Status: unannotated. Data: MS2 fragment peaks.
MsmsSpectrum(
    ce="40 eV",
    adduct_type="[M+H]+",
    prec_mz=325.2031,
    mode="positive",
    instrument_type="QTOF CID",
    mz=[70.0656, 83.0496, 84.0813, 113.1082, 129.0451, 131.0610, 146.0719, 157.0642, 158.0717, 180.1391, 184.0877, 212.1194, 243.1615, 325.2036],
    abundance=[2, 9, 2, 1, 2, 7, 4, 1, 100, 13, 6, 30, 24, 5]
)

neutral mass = 324.1950
formula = C19H24N4O
groups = amide, aniline nitrogen, benzene ring, piperidine, pyrimidine
smiles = CC1CC1C(=O)N(C)C1CCN(c2ncnc3ccccc23)CC1
